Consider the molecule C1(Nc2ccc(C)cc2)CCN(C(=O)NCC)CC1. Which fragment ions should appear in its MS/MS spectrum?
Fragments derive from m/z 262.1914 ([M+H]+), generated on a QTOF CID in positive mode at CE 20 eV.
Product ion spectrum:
strong (>30%): 84.0818 [C5H10N+] 155.1188 [C8H15N2O+] 189.1032 [C11H13N2O+] 217.1344 [C13H17N2O+]
medium (5-30%): 110.0609 [C6H8NO+] 172.1133 [C12H14N+] 188.1076 [C12H14NO+] 262.1921 [C15H24N3O+]
weak (<5%): 175.0877 191.1550 [C12H19N2+]
Ion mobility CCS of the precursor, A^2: 162.4
